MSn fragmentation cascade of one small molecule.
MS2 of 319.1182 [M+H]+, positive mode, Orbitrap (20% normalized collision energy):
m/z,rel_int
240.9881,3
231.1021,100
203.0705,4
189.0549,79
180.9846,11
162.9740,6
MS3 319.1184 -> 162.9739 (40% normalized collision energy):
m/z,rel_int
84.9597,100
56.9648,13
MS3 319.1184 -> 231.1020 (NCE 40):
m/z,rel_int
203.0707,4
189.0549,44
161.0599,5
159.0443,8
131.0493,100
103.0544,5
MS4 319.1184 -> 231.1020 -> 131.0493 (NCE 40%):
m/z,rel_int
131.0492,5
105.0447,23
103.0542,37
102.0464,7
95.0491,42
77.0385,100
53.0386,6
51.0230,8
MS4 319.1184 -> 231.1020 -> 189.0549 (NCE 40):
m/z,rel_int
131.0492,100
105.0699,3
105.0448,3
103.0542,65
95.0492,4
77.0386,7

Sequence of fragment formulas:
C17H19O6+ -(C3H4O3)-> C14H15O3+ -(C5H8O2)-> C9H7O+
C17H19O6+ -(C3H4O3)-> C14H15O3+ -(C3H6)-> C11H9O3+
Composition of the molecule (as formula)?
C17H18O6
Deduced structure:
COc1ccc2ccc(=O)oc2c1C(OC(C)=O)C(=O)C(C)C
What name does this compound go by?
Hainanmurpanin
Anyone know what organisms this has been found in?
Murraya paniculata, Murraya exotica
